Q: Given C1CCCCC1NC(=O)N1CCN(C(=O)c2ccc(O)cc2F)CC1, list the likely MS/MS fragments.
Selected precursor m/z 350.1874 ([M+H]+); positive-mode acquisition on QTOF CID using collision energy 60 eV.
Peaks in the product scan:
ABUNDANT (>30%)	139.0195
LESS ABUNDANT (5-30%)	83.0300	87.0926	111.0246
CCS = 183.1
